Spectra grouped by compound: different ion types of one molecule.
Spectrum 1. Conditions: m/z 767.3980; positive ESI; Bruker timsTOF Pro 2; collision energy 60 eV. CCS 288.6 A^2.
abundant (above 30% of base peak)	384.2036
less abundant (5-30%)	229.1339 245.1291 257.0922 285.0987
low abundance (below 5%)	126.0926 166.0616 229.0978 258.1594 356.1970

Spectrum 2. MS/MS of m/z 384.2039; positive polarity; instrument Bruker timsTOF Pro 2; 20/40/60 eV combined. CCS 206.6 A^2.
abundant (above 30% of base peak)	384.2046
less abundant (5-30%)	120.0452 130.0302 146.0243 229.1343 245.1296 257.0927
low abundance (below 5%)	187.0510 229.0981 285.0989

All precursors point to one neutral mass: 383.1954 from 767.3980 as [2M+H]+, 383.1966 from 384.2039 as [M+H]+.
MolecularFormula:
C20H25N5O3
What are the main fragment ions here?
from the [M+H]+ precursor, 245.1296 C14H17N2O2+, 229.1343 C14H17N2O+, 146.0243 C8H4NO2+, 130.0302 C8H4NO+, 120.0452 C7H6NO+
Identify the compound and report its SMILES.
O=C(Nc1ccc(C(=O)N2CCCCCC2)cc1)c1cn(C2CCOC2)nn1
